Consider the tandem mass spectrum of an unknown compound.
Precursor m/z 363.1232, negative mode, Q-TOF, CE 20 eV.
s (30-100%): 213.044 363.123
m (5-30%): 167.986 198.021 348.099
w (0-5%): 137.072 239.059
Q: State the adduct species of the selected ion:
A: [M-H]-
Q: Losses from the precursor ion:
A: CH3 (a methyl radical) to 348.099
Q: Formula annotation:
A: C17H21ClN4O3
Q: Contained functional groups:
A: amide, methoxy, tertiary amine, benzene ring, piperidine, aryl chloride
Q: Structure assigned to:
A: N-(3-chloro-4-methoxyphenyl)-2-[3-(3-methyl-1,2,4-oxadiazol-5-yl)piperidin-1-yl]acetamide
Q: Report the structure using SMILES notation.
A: COc1ccc(NC(=O)CN2CCCC(c3nc(C)no3)C2)cc1Cl
